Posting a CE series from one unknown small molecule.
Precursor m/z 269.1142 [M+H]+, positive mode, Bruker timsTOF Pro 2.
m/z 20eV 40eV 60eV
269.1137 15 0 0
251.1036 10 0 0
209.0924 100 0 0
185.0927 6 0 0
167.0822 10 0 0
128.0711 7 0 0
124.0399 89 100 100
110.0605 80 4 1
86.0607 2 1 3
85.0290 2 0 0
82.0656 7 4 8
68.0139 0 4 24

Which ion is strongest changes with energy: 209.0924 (C10H13N2O3+) at the low end, 124.0399 (C6H6NO2+) at the high end.
- What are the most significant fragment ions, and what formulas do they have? 209.0924 C10H13N2O3+; 124.0399 C6H6NO2+; 110.0605 C6H8NO+; 68.0139 C3H2NO+
- Provide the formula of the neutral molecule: C12H16N2O5
- Assigned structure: CCc1ocnc1C(=O)N1CCOC(CC(=O)O)C1
- Any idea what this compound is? 2-[4-(5-ethyl-1,3-oxazole-4-carbonyl)morpholin-2-yl]acetic acid
